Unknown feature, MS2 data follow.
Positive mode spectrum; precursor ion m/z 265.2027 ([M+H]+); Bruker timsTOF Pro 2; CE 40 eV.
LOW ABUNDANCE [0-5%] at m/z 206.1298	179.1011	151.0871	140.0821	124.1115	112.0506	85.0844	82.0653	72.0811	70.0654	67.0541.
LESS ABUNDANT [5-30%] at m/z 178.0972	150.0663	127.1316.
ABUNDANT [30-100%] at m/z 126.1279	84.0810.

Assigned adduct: [M+H]+. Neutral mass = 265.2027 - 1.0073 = 264.1954 Da.
Neutral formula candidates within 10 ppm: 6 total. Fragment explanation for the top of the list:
C14H24N4O +1.6 ppm, 93%
C11H25FN4O2 -2.8 ppm, 74%
C12H29N2O2P -4.7 ppm, 74%
C7H21FN10 +7.4 ppm, 43%
On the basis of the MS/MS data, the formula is C14H24N4O (+1.6 ppm; 5 rings and double bonds).
With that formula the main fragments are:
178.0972 C9H12N3O+, loss of C5H13N
151.0871 C8H11N2O+, loss of C6H14N2
150.0663 C7H8N3O+, loss of C7H17N
126.1279 C8H16N+, loss of C6H9N3O
124.1115 C8H14N+, loss of C6H11N3O
112.0506 C4H6N3O+, loss of C10H19N
84.0810 C5H10N+, loss of C9H15N3O; tetrahydropyridinium (piperidine type)
82.0653 C5H8N+, loss of C9H17N3O
67.0541 C5H7+, loss of C9H18N4O
The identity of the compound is CCOc1cc(NC2CCN(C(C)C)CC2)ncn1, formula C14H24N4O.
